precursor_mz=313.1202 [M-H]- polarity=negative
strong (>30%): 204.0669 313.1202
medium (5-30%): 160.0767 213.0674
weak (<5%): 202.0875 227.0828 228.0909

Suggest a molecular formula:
C17H18N2O4
Formula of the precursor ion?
C17H17N2O4-
Canonical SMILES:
CC(Cc1ccc(NC(=O)c2cc(C3CC3)no2)cc1)C(=O)O
MS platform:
Bruker timsTOF Pro 2
CE:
20/40/60 eV combined
Collision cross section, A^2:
186.0
